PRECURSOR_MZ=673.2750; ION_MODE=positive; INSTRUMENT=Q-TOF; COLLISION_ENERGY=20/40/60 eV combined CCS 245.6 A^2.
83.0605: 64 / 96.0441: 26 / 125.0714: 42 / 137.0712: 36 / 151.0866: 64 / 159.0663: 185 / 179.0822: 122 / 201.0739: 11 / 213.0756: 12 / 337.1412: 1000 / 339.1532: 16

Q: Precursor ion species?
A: [2M+H]+
Q: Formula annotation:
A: C17H16N6O2
Q: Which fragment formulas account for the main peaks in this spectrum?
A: 337.1412 C17H17N6O2+; 159.0663 C8H7N4+; 151.0866 C8H11N2O+; 137.0712 C7H9N2O+; 125.0714 C6H9N2O+; 83.0605 C4H7N2+
Q: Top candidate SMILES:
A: c1ccc2c(-c3noc(CCCc4nc(C5CC5)no4)n3)n[nH]c2c1
